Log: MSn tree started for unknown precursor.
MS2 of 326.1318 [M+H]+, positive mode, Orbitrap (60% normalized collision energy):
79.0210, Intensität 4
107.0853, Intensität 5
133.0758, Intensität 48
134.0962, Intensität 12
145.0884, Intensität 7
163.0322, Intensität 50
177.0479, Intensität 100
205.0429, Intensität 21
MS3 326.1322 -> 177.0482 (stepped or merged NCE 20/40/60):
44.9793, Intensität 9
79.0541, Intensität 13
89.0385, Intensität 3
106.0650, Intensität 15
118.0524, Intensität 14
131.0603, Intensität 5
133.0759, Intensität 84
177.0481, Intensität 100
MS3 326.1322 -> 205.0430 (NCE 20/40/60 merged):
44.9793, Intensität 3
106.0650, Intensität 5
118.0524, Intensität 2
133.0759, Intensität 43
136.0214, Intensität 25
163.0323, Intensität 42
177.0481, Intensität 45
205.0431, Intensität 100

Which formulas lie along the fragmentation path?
C18H20N3OS+ -(C9H11NO)-> C9H9N2S+
C18H20N3OS+ -(C8H11N)-> C10H9N2OS+
Question: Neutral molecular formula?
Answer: C18H19N3OS
Question: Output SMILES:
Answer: Cc1ccc2nc(SCC(=O)Nc3ccc(C)c(C)c3)[nH]c2c1
